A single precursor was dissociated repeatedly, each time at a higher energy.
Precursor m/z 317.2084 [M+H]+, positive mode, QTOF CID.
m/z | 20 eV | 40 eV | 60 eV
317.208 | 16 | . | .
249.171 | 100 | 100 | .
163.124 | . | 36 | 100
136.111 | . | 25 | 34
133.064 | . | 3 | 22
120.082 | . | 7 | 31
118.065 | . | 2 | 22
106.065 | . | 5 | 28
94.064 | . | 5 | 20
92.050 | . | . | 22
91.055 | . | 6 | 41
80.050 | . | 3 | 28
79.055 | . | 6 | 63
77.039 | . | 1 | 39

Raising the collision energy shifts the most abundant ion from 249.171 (C13H21N4O+) to 163.124 (C10H15N2+).
Determine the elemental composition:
C16H24N6O
Q: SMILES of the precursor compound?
COCc1n[nH]c(C2CN(CCn3ccnc3)CC2C2CC2)n1
What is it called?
5-[(3R,4R)-4-cyclopropyl-1-[2-(1H-imidazol-1-yl)ethyl]pyrrolidin-3-yl]-3-(methoxymethyl)-1H-1,2,4-triazole
